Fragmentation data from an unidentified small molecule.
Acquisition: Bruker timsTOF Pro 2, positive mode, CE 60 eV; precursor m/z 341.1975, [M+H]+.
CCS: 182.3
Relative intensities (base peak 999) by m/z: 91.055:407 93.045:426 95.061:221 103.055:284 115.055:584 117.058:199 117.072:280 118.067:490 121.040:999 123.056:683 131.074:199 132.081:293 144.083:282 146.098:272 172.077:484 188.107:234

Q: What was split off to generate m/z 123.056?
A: C13H18N2O
Q: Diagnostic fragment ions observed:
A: 91.055 = benzyl/tropylium
Q: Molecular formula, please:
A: C19H24N4O2
Q: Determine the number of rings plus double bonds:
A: 10
Q: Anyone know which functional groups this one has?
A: amide, tertiary amine, benzene ring, morpholine
Q: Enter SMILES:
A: Cc1nnccc1C(=O)N(C)CC1OCCN(C)C1c1ccccc1
Q: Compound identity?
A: N,3-dimethyl-N-{[(2S,3S)-4-methyl-3-phenylmorpholin-2-yl]methyl}pyridazine-4-carboxamide
